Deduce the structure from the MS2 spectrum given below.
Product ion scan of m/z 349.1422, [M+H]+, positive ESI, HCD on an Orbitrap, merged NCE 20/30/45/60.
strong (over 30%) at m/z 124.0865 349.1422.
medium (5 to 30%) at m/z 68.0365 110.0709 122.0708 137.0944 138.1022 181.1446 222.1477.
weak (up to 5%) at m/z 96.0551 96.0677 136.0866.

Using [M+H]+, the arithmetic 349.1422 - 1.0073 gives 348.1349 Da for M.
Within 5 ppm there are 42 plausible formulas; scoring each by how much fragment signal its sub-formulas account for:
C16H21N4O3P -0.6 ppm, 100%
C17H21ClN4O2 -1.1 ppm, 100%
C12H22Cl2N8 +1.4 ppm, 100%
C12H18F2N6O4 -2.4 ppm, 100%
C10H21ClN10S -3.1 ppm, 100%
Equally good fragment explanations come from C17H21ClN4O2 and C12H22Cl2N8. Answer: C17H21ClN4O2, with -1.1 ppm error and RDBE 9.
Proposed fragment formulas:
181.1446 C9H17N4+, loss of C8H5ClO2
138.1022 C7H12N3+, loss of C10H10ClNO2
137.0944 C7H11N3+, loss of C10H11ClNO2
124.0865 C6H10N3+, loss of C11H12ClNO2
122.0708 C6H8N3+, loss of C11H14ClNO2
110.0709 C5H8N3+, loss of C12H14ClNO2
96.0677 C5H8N2+, loss of C12H14ClN2O2
96.0551 C4H6N3+, loss of C13H16ClNO2
68.0365 C3H4N2+, loss of C14H18ClN2O2
Matched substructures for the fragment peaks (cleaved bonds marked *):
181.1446 *N1CCN(c2nccn2CC)CC1
110.0709 *N(*)c1nccn1CC
96.0677 *c1nccn1CC
68.0365 *c1nccn1*
Confirmed: c1cnc(N2CCN(C(=O)COc3ccc(Cl)cc3)CC2)n1CC (C17H21ClN4O2).
